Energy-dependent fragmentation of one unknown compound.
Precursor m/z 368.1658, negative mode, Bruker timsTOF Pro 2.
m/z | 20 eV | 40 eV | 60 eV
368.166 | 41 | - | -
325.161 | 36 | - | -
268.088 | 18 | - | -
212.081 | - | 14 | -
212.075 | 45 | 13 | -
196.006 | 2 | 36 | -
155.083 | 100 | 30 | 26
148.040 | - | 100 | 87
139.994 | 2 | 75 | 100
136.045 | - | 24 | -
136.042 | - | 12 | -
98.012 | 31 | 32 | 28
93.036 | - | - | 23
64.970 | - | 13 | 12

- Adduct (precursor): [M-H]-
- So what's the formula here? C17H27N3O4S
- Top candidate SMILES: CCN(CC)S(=O)(=O)c1ccc(C(=O)N(CC(N)=O)C(C)(C)C)cc1
- Name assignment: 2-{N-tert-butyl-1-[4-(diethylsulfamoyl)phenyl]formamido}acetamide
